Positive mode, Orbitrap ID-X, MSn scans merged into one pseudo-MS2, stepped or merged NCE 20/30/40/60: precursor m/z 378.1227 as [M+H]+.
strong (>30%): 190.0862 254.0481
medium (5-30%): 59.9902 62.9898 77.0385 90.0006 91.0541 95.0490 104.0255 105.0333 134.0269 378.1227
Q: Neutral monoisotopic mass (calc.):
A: 377.1158
Q: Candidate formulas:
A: C11H17ClF5N7 (0.0 ppm), C16H19N5O4S (-0.9 ppm), C10H25Cl2N7O2S (-3.5 ppm); 60 CHNOPSFCl formulas within 5 ppm
Q: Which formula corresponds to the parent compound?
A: C16H19N5O4S
Q: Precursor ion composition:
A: C16H20N5O4S+
Q: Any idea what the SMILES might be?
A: O=C(c1ccc(S(=O)(=O)N2CCOCC2)cc1)N1CC(n2nccn2)C1
